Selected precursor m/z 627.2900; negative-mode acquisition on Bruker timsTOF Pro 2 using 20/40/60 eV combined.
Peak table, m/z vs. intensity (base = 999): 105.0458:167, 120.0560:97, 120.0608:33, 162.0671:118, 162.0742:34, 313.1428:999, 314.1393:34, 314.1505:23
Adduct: [2M-H]-
Formula: C15H18N6O2
Rdbe: 10
Smiles: CN(CC1OCCC1c1ncn[nH]1)C(=O)c1ccc(C#N)n1C
